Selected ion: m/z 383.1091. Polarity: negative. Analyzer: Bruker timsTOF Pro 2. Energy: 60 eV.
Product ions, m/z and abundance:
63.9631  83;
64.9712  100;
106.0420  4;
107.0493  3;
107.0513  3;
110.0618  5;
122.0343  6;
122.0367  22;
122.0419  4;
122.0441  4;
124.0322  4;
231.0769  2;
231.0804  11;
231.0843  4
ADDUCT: [M-H]-
CANDIDATE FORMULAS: C9H23ClF2N6O4S (+1.5 ppm), C17H21FN2O5S (+2.2 ppm), C20H20N2O4S (+5.2 ppm), C15H18ClF5N4 (+6.1 ppm); 151 CHNOPSFCl formulas within 10 ppm
FORMULA: C17H21FN2O5S
PRECURSOR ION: C17H20FN2O5S-
SMILES: Cc1cc(C(=O)O)c(F)c(S(=O)(=O)N2CCC3(CCN(C)C3=O)CC2)c1
